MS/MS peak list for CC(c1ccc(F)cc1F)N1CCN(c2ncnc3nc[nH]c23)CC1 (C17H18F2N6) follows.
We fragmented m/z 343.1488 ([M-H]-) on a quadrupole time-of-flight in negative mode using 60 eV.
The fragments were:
# dominant (> 30 %)
146.0474 [C6H4N5-]; 160.0630 [C7H6N5-]; 158.0475 [C7H4N5-]
# intermediate (5–30 %)
117.0209 [C5HN4-]; 132.0447 [C6H4N4-]; 134.0473 [C5H4N5-]; 201.0893 [C9H9N6-]; 144.0320 [C6H2N5-]; 119.0363 [C5H3N4-]; 118.0286 [C5H2N4-]; 133.0395 [C5H3N5-]; 92.0261
